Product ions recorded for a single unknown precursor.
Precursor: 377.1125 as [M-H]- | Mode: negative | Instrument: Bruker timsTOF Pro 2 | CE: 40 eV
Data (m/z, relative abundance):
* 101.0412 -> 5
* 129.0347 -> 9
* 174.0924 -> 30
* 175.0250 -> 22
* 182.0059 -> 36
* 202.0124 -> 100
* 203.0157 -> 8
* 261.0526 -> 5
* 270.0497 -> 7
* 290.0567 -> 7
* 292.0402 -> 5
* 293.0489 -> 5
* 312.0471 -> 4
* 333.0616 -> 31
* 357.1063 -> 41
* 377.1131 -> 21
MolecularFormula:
C19H17F3N2O3
Give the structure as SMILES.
CN(C)Cc1c(C(=O)Nc2ccc(O)c(C(F)(F)F)c2)oc2ccccc12
